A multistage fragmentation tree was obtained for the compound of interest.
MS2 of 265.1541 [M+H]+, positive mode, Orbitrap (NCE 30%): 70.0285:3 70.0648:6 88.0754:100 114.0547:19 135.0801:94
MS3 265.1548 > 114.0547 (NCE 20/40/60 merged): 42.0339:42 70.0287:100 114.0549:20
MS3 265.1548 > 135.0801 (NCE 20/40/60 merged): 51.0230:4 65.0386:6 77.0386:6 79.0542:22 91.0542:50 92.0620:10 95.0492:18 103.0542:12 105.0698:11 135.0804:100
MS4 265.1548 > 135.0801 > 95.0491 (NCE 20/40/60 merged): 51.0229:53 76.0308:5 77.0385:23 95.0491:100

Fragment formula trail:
C14H21N2O3+ -(C9H13NO)-> C5H8NO2+
C14H21N2O3+ -(C5H10N2O2)-> C9H11O+ -(C3H4)-> C6H7O+
Based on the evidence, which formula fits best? C14H20N2O3. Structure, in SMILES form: COc1cc(C)cc(CNC(=O)N2CCOCC2)c1.
